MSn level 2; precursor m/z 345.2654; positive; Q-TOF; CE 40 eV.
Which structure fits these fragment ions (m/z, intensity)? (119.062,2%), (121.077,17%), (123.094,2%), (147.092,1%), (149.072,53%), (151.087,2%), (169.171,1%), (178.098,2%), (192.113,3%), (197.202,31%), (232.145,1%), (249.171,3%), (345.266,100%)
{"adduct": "[M+H]+", "formula": "C20H32N4O", "smiles": "O=C(C1CCCc2nccn21)N1CCCN(CC2CCCCC2)CC1", "name": "1-(cyclohexylmethyl)-4-{5H,6H,7H,8H-imidazo[1,2-a]pyridine-5-carbonyl}-1,4-diazepane"}
